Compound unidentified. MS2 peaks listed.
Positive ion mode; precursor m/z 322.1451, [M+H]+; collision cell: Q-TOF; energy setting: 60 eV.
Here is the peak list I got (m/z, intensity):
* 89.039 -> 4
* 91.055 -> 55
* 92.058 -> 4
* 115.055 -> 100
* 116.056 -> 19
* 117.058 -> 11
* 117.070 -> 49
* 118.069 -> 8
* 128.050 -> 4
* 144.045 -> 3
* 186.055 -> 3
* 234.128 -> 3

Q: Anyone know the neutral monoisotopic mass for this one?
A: 321.1365
Q: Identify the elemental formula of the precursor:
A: C20H20NO3+
Q: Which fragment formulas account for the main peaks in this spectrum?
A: 144.045 C9H6NO+; 128.050 C9H6N+; 117.070 C9H9+; 117.058 C8H7N+; 115.055 C9H7+; 91.055 C7H7+; 89.039 C7H5+
Q: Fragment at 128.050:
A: C9H6N+
Q: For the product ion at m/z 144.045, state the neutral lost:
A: C11H14O2
Q: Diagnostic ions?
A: 91.055 = benzyl/tropylium
Q: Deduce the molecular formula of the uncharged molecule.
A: C20H19NO3
Q: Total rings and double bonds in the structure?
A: 12
Q: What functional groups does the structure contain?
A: ester; amide; methoxy; benzene ring
Q: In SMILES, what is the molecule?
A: COC(=O)c1ccc2c(c1)CCN2C(=O)C1(c2ccccc2)CC1
Q: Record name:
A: methyl 1-(1-phenylcyclopropanecarbonyl)-2,3-dihydro-1H-indole-5-carboxylate
